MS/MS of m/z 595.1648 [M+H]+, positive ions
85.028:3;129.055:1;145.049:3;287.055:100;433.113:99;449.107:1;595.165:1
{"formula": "C27H30O15", "fragments": "433.113 C21H21O10+; 287.055 C15H11O6+; 145.049 C6H9O4+", "neutral_losses": "C6H10O5 (an anhydrohexose) to 433.113", "smiles": "CC1OC(Oc2cc(O)c3c(=O)c(OC4OC(CO)C(O)C(O)C4O)c(-c4ccc(O)cc4)oc3c2)C(O)C(O)C1O", "reported_from": "Vicia faba, Arabidopsis thaliana, among others", "instrument": "Orbitrap ID-X", "collision_energy": "NCE 15%"}
